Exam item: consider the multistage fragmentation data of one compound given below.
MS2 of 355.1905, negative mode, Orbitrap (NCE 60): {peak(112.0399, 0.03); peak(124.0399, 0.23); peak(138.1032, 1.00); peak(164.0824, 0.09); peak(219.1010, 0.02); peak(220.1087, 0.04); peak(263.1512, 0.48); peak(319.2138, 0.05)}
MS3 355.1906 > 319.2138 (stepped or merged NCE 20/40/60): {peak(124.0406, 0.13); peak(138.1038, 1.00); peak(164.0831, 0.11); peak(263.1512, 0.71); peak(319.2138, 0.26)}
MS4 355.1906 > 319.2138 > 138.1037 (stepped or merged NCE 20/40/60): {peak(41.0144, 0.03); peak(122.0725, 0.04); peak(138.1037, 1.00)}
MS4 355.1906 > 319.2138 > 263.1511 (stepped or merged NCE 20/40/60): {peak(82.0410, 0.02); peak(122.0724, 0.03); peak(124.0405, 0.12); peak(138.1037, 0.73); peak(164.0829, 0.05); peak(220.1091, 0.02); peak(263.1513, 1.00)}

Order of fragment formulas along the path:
C17H28ClN4O2- -(ClH)-> C17H27N4O2- -(C10H15NO2)-> C7H12N3-
C17H28ClN4O2- -(ClH)-> C17H27N4O2- -(C4H8)-> C13H19N4O2-
1. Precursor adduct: [M+Cl]-
2. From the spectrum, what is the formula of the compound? C17H28N4O2
3. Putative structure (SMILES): CN1CC(C(=O)Nc2cc(C(C)(C)C)nn2C(C)(C)C)CC1=O
